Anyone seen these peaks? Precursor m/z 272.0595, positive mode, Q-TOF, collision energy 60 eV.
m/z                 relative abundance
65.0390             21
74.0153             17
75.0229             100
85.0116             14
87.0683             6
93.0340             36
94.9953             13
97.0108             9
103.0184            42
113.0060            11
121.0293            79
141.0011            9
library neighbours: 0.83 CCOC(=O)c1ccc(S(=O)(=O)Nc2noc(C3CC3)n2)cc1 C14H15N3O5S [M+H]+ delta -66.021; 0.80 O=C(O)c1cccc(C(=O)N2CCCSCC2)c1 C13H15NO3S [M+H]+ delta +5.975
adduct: [M+H]+
formula: C11H13NO5S
fragments: 121.0293 C7H5O2+; 103.0184 C7H3O+; 75.0229 C6H3+
groups: carboxylic acid, amide, sulfone, benzene ring
smiles: CN(C)C(=O)CS(=O)(=O)c1ccc(C(=O)O)cc1
